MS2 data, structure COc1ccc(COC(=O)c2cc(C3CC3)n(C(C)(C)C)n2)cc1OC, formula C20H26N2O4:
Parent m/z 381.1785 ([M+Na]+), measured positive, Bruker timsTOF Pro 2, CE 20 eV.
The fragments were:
381.1789 (999)
337.1890 (97)
325.1165 (426)
281.1264 (102)
245.1271 (68)
151.0759 (609)
Ion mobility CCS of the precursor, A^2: 204.1
